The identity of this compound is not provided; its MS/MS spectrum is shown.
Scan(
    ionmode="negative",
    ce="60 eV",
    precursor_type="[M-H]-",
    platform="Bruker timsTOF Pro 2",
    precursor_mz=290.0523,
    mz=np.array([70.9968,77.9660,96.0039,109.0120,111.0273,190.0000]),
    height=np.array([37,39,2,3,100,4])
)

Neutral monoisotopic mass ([M-H]-): 290.0523 + 1.0073 = 291.0596 Da
Mass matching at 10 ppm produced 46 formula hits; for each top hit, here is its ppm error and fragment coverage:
C7H13F3N3O4P 0.0 ppm, 100%
C8H13ClF3N3O3 -0.6 ppm, 100%
C11H17NO4S2 -1.1 ppm, 100%
C9H11F2N5O2S -2.0 ppm, 100%
C10H17Cl2F2NO2 -3.0 ppm, 100%
Tie-break: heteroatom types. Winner C11H17NO4S2 (-1.1 ppm, RDBE 4); runner-up C7H13F3N3O4P needs more element kinds.
The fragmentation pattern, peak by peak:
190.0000 C6H8NO2S2-, loss of C5H8O2
111.0273 C6H7S-, loss of C5H9NO4S
109.0120 C6H5S-, loss of C5H11NO4S
77.9660 NO2S-, loss of C11H16O2S
Cleavage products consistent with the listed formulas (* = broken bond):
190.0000 *NS(=O)(=O)c1sc(C)cc1C
111.0273 *c1sc(C)cc1C
109.0120 *c1sc(C)cc1C
77.9660 *NS(*)(=O)=O
Result: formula C11H17NO4S2, SMILES Cc1cc(C)c(S(=O)(=O)NC(C(=O)O)C(C)C)s1
